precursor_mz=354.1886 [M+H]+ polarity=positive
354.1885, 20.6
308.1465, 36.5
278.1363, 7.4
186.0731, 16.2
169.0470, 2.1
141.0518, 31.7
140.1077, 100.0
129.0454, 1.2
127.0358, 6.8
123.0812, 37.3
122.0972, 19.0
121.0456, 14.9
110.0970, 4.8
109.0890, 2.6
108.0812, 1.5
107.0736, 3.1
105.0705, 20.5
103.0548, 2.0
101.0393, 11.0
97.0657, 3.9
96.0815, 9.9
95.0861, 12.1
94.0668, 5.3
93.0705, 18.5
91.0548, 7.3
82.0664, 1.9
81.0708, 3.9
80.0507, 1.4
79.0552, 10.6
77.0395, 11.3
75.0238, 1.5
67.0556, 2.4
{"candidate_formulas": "C22H27NOS (0.0 ppm), C19H25F2NO3 (+3.0 ppm), C13H27N3O8 (+4.3 ppm), C22H24FNO2 (+6.3 ppm); 37 CHNOPSFCl formulas within 10 ppm", "formula": "C19H25F2NO3", "precursor_ion": "C19H26F2NO3+", "name": "3-(2,5-difluorophenyl)-N-[(1R,3R)-3-ethoxy-7-oxaspiro[3.5]nonan-1-yl]propanamide", "smiles": "CCOC1CC(NC(=O)CCc2cc(F)ccc2F)C12CCOCC2", "instrument": "Bruker timsTOF Pro 2", "collision_energy": "20/40/60 eV combined", "ccs": "177.0"}
